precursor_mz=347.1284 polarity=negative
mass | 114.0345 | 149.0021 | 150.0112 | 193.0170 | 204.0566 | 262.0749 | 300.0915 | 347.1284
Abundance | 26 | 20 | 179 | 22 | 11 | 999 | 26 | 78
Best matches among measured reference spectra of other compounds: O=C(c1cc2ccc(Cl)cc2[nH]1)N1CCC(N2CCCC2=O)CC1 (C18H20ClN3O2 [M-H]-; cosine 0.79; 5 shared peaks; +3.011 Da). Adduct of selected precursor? [M-H]-. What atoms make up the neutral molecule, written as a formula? C17H21ClN4O2. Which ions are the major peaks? 262.0749 C13H13ClN3O-, 150.0112 C8H5ClN-. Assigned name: 4-(5-chloro-1H-indole-2-carbonyl)-N-(propan-2-yl)piperazine-1-carboxamide. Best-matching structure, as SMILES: C1CN(C(=O)c2cc3cc(Cl)ccc3[nH]2)CCN1C(=O)NC(C)C. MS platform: Bruker timsTOF Pro 2. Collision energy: 20/40/60 eV combined. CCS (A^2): 193.7.
